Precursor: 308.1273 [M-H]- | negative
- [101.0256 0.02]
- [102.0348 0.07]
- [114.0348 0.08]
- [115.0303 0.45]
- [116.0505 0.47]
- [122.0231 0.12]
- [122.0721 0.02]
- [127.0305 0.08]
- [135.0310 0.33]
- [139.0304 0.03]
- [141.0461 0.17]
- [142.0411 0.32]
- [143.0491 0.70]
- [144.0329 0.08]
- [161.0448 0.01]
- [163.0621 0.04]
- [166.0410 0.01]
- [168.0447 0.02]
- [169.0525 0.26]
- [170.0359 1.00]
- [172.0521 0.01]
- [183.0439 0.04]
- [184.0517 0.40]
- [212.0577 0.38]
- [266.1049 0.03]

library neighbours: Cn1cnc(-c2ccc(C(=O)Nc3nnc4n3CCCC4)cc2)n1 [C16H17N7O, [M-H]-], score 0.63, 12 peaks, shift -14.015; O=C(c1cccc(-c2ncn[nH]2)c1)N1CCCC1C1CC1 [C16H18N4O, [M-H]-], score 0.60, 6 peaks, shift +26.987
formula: C15H15N7O
groups: amide, benzene ring
smiles: [nH]1ncnc1-c1cccc(C(=O)Nc2nnc3n2CCCC3)c1
instrument: Bruker timsTOF Pro 2
collision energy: 60 eV
ccs: 178.6
